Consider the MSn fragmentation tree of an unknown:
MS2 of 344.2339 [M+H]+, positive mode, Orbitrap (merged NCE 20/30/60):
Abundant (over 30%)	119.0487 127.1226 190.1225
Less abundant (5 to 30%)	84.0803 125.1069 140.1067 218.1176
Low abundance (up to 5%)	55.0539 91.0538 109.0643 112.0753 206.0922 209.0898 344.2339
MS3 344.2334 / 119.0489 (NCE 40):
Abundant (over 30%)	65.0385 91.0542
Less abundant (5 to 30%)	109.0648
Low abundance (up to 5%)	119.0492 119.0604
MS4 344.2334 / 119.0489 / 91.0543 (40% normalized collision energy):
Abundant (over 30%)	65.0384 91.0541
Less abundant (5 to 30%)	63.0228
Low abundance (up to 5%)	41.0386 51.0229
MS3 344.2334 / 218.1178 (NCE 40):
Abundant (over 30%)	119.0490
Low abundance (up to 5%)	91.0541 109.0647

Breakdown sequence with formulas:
C20H30N3O2+, minus C12H23N3O gives C8H7O+, minus CO gives C7H7+
C20H30N3O2+, minus C7H14N2 gives C13H16NO2+
1. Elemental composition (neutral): C20H29N3O2
2. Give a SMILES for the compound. Cc1ccc(C(=O)NC(C(=O)N2CCN3CCCC3C2)C(C)C)cc1
